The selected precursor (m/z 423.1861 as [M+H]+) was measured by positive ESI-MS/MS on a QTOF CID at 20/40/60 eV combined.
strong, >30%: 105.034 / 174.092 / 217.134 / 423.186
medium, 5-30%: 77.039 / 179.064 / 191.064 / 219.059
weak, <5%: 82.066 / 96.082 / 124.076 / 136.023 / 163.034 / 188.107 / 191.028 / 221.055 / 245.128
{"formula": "C23H26N4O2S", "smiles": "CCN(C(=O)CN1CCC(NC(=O)c2ccccc2)CC1)c1nc2ccccc2s1"}
